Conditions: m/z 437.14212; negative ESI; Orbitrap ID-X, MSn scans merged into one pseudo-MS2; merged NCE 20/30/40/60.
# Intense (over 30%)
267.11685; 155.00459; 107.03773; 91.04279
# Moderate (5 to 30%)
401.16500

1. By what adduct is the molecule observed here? [M+Cl]-
2. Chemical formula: C20H26N4O3S
3. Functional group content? sulfonamide, urea, benzene ring, pyridine, piperidine
4. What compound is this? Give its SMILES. CC1CC(C)CN(S(=O)(=O)c2ccc(NC(=O)NCc3cccnc3)cc2)C1
